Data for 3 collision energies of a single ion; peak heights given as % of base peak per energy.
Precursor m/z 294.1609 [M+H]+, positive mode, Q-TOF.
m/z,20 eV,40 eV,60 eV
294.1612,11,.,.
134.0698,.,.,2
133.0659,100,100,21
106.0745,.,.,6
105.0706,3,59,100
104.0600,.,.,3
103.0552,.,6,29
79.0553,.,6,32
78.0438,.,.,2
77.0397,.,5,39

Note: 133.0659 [C9H9O+] is the top peak at low CE, replaced by 105.0706 [C8H9+] once the energy is high.
fragments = 133.0659 C9H9O+; 105.0706 C8H9+; 103.0552 C8H7+; 77.0397 C6H5+
formula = C18H19N3O
smiles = Cc1ccc(C(=O)N(CCC#N)Cc2ccccn2)cc1C
